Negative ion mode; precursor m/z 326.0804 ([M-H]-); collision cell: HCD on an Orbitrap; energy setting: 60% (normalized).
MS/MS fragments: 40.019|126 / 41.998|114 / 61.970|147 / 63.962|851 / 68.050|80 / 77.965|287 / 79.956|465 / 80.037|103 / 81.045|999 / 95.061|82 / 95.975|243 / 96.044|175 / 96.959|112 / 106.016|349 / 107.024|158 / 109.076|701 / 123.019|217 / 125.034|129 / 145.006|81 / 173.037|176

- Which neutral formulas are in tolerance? C13H20ClF2NO2S (+1.7 ppm), C11H19FNO7P (-2.0 ppm), C13H17N3O5S (-3.7 ppm), C17H17N3S2 (+3.9 ppm), C9H18F5N3S2 (+4.4 ppm); 34 CHNOPSFCl formulas within 5 ppm
- Which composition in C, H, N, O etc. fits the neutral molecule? C13H17N3O5S
- Name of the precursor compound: (3,5-DIMETHYL-4-ISOXAZOLYL)METHYL 2-ETHYL-5-METHYL-2H-1,2,6-THIADIAZINE-4-CARBOXYLATE 1,1-DIOXIDE
- SMILES: CCN1C=C(C(=O)OCc2c(C)noc2C)C(C)=NS1(=O)=O
